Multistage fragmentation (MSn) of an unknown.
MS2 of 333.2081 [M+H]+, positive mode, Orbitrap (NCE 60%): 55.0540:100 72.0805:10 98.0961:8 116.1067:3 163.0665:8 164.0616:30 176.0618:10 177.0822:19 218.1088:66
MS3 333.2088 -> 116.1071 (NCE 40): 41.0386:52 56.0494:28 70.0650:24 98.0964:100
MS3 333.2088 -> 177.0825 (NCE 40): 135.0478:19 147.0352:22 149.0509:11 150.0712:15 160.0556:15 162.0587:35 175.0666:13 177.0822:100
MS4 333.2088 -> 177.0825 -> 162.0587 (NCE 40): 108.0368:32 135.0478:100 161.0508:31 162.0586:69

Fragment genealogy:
C18H26FN4O+ -(C12H12FN3)-> C6H14NO+
Which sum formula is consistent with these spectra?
C18H25FN4O
Which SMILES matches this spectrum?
CC1CN(C(C)(C)CNc2ncnc3ccc(F)cc23)CC(C)O1
